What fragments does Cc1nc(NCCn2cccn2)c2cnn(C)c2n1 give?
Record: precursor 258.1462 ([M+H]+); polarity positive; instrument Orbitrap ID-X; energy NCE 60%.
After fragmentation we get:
dominant [30-100%]: 147.0664 190.1087
intermediate [5-30%]: 44.0494 120.0554 122.0710 149.0820 163.0978
minor [0-5%]: 93.0445 95.0601 106.0397 123.0663 134.0586
